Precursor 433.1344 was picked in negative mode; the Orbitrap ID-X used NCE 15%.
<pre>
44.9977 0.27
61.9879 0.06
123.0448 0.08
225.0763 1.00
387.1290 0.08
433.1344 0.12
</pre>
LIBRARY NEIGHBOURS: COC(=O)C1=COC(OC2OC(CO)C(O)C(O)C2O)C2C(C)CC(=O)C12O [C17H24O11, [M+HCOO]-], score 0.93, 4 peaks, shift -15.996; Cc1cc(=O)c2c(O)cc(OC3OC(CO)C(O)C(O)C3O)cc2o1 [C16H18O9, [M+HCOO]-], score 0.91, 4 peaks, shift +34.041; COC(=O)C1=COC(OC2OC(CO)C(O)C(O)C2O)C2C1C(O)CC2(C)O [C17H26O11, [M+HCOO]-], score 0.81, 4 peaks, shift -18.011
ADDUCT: [M+HCOO]-
FORMULA: C17H24O10
PRECURSOR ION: C18H25O12-
NP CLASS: Terpenoids / Monoterpenoids
NAME: Geniposide
SMILES: COC(=O)C1=COC(OC2OC(CO)C(O)C(O)C2O)C2C(CO)=CCC12
REPORTED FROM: Gardenia jasminoides, Rehmannia glutinosa, among others
